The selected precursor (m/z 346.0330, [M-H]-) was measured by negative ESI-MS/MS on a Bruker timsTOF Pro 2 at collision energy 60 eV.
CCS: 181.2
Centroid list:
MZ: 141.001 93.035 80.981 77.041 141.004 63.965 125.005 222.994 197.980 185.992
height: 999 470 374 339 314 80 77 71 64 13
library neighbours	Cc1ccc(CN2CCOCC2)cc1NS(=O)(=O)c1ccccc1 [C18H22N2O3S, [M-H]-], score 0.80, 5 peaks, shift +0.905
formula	C15H13N3O3S2
fragments	141.001 C6H5O2S-, 80.981 C4HS-, 77.041 C6H5-
smiles	O=C(NCc1ncc[nH]1)c1ccc(S(=O)(=O)c2ccccc2)s1
